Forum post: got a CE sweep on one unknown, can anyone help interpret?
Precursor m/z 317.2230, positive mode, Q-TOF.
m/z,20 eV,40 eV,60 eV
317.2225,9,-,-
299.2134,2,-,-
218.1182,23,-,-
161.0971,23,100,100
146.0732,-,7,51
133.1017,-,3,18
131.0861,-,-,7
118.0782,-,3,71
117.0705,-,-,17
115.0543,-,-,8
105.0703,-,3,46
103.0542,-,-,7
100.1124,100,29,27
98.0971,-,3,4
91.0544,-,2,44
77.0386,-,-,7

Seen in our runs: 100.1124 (C6H14N+) tops the low-energy scan, 161.0971 (C11H13O+) tops the high-energy scan.
Q: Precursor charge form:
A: [M+H]+
Q: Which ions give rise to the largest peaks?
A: 218.1182 C13H16NO2+, 161.0971 C11H13O+, 146.0732 C10H10O+, 133.1017 C10H13+, 118.0782 C9H10+, 117.0705 C9H9+, 100.1124 C6H14N+
Q: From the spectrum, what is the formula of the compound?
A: C19H28N2O2
Q: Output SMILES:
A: N1(C(=O)CNC(=O)c2ccc(C(C)(C)C)cc2)CCCCCC1
